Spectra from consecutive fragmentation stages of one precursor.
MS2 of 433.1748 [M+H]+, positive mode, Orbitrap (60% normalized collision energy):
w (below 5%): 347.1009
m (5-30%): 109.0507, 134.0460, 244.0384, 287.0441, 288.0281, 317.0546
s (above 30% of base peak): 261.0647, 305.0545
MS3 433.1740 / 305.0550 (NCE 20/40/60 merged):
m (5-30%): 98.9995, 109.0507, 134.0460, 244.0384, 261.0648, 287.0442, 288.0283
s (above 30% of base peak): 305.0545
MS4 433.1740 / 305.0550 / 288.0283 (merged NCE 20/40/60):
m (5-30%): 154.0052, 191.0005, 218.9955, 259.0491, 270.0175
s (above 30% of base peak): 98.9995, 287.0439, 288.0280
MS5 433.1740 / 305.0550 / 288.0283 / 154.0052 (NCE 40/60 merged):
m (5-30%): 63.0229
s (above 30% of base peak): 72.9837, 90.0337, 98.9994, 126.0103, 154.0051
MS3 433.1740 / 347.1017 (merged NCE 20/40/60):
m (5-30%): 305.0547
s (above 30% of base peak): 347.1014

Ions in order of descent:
C20H26ClN6O3+, minus C8H16O gives C12H10ClN6O2+, minus H3N gives C12H7ClN5O2+, minus C5H2N4O gives C7H5ClNO+
C20H26ClN6O3+, minus C5H10O gives C15H16ClN6O2+
1. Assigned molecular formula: C20H25ClN6O3
2. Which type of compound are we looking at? Organoheterocyclic compounds > Imidazopyrimidines > Purines and purine derivatives
3. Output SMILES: CC(C)C(CO)Nc1nc(Nc2ccc(C(=O)O)c(Cl)c2)c2ncn(C(C)C)c2n1
4. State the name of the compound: Purvalanol B
